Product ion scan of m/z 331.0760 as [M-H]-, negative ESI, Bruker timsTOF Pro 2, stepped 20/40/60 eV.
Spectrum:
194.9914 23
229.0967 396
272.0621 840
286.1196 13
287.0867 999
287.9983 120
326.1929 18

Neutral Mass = 332.0831
Precursor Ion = C16H15N2O4S-
Fragments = 287.0867 C15H15N2O2S-, 272.0621 C14H12N2O2S-
Neutral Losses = CO2 (carbon dioxide) to 287.0867
Formula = C16H16N2O4S
Rdbe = 10
Groups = carboxylic acid; amide; benzene ring; thiazole
Name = 2-(3-{[(oxolan-3-yl)formamido]methyl}phenyl)-1,3-thiazole-4-carboxylic acid
Smiles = O=C(O)c1csc(-c2cccc(CNC(=O)C3CCOC3)c2)n1
